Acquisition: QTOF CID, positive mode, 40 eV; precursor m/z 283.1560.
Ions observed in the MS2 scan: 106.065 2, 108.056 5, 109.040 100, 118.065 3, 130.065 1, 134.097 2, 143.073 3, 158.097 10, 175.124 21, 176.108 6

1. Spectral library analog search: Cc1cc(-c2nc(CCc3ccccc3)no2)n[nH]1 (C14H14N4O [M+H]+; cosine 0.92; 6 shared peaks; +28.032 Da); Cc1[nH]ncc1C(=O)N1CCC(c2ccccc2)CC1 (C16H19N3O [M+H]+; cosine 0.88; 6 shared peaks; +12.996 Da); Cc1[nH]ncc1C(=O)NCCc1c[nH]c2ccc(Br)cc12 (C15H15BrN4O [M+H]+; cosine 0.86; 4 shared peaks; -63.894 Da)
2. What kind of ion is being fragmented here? [M+H]+
3. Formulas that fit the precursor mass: C13H27FOS2 (0.0 ppm), C16H18N4O (+2.3 ppm), C15H22O5 (+7.1 ppm), C11H24FN2O3P (-7.6 ppm), C13H24F2O2S (+7.9 ppm); 19 CHNOPSFCl formulas within 10 ppm
4. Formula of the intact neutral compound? C16H18N4O
5. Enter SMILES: c1cccc(CC(C)(C)c2noc(-c3cc(C)[nH]n3)n2)c1
6. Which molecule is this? 3-(2-methyl-1-phenylpropan-2-yl)-5-(5-methyl-1H-pyrazol-3-yl)-1,2,4-oxadiazole
